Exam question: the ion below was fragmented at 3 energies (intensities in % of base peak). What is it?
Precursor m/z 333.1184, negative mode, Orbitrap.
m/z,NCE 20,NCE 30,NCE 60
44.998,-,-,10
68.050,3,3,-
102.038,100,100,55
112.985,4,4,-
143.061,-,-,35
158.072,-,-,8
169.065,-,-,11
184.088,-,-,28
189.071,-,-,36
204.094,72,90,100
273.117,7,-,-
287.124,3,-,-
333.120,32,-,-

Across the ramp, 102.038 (C4H8NS-) is the base peak at the low end and 204.094 (C11H11FN3-) at the high end.
Adduct	[M-H]-
Fragments	204.094 C11H11FN3-, 184.088 C11H10N3-, 169.065 C10H7N3-, 102.038 C4H8NS-
Formula	C16H19FN4OS
Smiles	Cc1cc(C)n(-c2ccc(NC(=O)N3CCSCC3)cc2F)n1
